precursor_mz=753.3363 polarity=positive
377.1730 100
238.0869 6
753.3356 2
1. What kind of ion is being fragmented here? [2M+H]+
2. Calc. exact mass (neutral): 376.1648
3. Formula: C20H20N6O2
4. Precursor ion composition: C40H41N12O4+
5. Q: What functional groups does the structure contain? amide, benzene ring
6. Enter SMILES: c1ccccc1C(=O)Nc1cc(C(=O)NCc2nnnn2C2CC2)ccc1C
7. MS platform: Bruker timsTOF Pro 2
8. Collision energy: 20 eV
9. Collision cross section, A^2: 265.1
